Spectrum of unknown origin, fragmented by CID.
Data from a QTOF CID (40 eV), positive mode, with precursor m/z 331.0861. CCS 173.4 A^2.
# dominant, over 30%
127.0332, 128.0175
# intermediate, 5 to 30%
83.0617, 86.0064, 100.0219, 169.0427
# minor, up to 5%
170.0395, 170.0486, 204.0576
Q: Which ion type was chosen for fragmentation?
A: [M+H]+
Q: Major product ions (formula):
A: 169.0427 C7H9N2OS+; 127.0332 C5H7N2S+; 100.0219 C4H6NS+; 86.0064 C3H4NS+
Q: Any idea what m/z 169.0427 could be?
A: C7H9N2OS+
Q: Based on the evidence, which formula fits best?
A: C15H14N4O3S
Q: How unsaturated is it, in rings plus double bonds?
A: 11
Q: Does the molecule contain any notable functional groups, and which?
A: amide, benzene ring, thiazole
Q: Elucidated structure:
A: CC(=O)N(C)c1nc(Cn2c(-c3ccccc3)noc2=O)cs1
